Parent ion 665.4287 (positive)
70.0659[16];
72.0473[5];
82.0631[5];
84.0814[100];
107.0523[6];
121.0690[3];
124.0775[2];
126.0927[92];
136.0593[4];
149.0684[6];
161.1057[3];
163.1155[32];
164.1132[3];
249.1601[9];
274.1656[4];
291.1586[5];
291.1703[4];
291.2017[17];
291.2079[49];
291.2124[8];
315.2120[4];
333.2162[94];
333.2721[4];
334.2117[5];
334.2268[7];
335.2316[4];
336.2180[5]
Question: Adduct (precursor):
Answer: [2M+H]+
Question: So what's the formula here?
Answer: C19H28N2O3
Question: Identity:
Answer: N-(1-acetylpiperidin-4-yl)-2-[2-methyl-5-(propan-2-yl)phenoxy]acetamide
Question: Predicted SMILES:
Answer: N1(C(C)=O)CCC(NC(=O)COc2cc(C(C)C)ccc2C)CC1
Question: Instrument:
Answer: Bruker timsTOF Pro 2
Question: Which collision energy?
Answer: 60 eV
Question: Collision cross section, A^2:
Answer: 270.0
